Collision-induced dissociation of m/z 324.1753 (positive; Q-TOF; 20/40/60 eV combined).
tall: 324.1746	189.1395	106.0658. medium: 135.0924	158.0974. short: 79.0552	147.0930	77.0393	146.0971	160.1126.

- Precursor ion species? [M+H]+
- Molecular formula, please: C16H25N3O2S
- Which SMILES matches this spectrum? Cc1cccnc1CN1CCC(N2CCS(=O)(=O)CC2)CC1
